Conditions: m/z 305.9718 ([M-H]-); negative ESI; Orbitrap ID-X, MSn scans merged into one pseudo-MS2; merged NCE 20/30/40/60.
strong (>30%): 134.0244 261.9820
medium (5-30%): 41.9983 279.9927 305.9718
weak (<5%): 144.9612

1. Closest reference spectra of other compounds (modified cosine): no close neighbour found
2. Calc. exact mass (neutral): 306.9803
3. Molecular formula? C14H7Cl2NO3
4. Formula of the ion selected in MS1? C14H6Cl2NO3-
5. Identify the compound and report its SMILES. O=C(O)c1ccc2nc(-c3cc(Cl)cc(Cl)c3)oc2c1
6. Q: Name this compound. Tafamidis
